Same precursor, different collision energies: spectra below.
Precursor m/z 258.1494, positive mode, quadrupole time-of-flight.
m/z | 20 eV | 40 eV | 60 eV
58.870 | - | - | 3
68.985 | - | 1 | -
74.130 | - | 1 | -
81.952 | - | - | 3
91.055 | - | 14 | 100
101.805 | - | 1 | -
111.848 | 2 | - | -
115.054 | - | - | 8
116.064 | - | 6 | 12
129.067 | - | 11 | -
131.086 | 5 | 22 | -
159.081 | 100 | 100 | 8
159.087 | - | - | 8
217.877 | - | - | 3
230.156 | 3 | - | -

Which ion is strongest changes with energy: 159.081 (C11H11O+) at the low end, 91.055 (C7H7+) at the high end.
adduct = [M+H-CH3OH]+
fragments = 159.081 C11H11O+, 131.086 C10H11+, 116.064 C9H8+, 91.055 C7H7+
formula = C17H23NO3
smiles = COC(=O)C(NC(=O)c1ccc2c(c1)CCCC2)C(C)C
